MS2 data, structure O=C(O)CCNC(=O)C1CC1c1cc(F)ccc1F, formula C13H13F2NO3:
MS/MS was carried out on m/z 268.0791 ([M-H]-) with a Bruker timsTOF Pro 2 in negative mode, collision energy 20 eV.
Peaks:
strong (>30%): 176.051 [C10H7FNO-] 196.058 [C10H8F2NO-] 268.079 [C13H12F2NO3-]
